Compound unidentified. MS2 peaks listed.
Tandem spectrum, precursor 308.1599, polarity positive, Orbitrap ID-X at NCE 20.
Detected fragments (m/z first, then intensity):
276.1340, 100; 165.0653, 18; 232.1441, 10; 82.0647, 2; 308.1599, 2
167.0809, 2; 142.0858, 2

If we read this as [M+H]+, the neutral should be 308.1599 - 1.0073 = 307.1526 Da.
5 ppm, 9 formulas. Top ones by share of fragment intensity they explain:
C10H22ClN7O2 +0.9 ppm, 11%
C9H22N7O3P +1.5 ppm, 12%
C15H21N3O4 -1.9 ppm, 100%
With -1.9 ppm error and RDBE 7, C15H21N3O4 fits the fragments better than the alternatives.
Top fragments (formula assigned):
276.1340 C14H18N3O3+, loss of methanol (CH4O)
232.1441 C13H18N3O+, loss of C2H4O3
165.0653 C8H9N2O2+, loss of C7H13NO2
Final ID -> C(=O)(OC)N1CCC(CNC(=O)c2cc(C3CC3)on2)CC1 | C15H21N3O4
